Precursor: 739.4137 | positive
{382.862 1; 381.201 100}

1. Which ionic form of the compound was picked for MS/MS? [2M+Na]+
2. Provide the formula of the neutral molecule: C18H26N6O2
3. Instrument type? Bruker timsTOF Pro 2
4. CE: 20/40/60 eV combined
5. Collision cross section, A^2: 285.4
